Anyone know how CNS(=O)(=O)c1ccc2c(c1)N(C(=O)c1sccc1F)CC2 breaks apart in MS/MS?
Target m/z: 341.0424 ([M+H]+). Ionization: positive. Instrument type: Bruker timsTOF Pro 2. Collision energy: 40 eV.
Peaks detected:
(246.039,30.6%) [C13H9FNOS+]
(228.029,33.2%) [C13H7FNS+]
(227.038,29.1%)
(226.033,40.3%) [C13H8NOS+]
(213.059,12.1%)
(198.038,11.8%) [C12H8NS+]
(185.064,8.1%)
(128.981,100.0%) [C5H2FOS+]
